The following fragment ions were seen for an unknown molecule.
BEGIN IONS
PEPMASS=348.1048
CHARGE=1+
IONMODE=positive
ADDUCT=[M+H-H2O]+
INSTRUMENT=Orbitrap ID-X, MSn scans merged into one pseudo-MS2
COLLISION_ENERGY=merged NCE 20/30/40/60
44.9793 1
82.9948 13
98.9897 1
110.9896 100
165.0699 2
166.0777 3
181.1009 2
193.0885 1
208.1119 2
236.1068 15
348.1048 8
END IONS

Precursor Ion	C21H18NO2S+
Formula	C21H19NO3S
Rdbe	13
Name	N-[3-[2-(3,4-dimethylphenyl)-2-oxoethoxy]phenyl]thiophene-2-carboxamide
Smiles	Cc1ccc(C(=O)COc2cccc(NC(=O)c3cccs3)c2)cc1C
